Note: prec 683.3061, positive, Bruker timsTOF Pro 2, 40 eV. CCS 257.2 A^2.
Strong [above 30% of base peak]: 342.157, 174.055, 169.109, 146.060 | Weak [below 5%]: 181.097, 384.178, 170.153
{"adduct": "[2M+H]+", "formula": "C17H19N5O3", "fragments": "342.157 C17H20N5O3+; 174.055 C10H8NO2+; 169.109 C7H13N4O+", "name": "2-{2-[(3S,4S)-3-methoxy-4-(1H-1,2,3-triazol-4-yl)pyrrolidin-1-yl]-2-oxoethyl}-2,3-dihydro-1H-isoindol-1-one", "smiles": "COC1CN(C(=O)CN2Cc3ccccc3C2=O)CC1c1c[nH]nn1"}
